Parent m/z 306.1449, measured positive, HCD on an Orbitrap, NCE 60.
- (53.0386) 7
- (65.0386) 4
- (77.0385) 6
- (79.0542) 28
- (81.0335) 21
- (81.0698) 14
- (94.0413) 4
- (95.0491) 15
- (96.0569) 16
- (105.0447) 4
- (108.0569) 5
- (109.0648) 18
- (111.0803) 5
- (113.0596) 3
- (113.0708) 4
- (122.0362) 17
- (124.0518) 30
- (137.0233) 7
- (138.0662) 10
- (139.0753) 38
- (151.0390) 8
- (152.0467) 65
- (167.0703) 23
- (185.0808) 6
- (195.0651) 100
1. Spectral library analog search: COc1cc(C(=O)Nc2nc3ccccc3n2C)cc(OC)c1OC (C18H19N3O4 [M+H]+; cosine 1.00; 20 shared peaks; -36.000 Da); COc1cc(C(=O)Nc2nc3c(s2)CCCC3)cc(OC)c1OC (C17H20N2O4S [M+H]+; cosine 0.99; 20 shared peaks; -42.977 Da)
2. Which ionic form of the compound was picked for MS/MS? [M+H]+
3. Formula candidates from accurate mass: C15H19N3O4 (+0.2 ppm), C15H25ClFNS (-1.3 ppm), C9H20N7O3P (+3.6 ppm), C8H16F5N7 (-3.6 ppm), C18H18F3N (-5.0 ppm); 15 CHNOPSFCl formulas within 5 ppm
4. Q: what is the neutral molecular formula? C15H19N3O4
5. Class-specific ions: 77.0385 = phenyl
6. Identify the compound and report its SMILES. COc1cc(C(=O)Nc2cc(C)nn2C)cc(OC)c1OC
7. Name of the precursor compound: N-(1,3-dimethyl-1H-pyrazol-5-yl)-3,4,5-trimethoxybenzamide
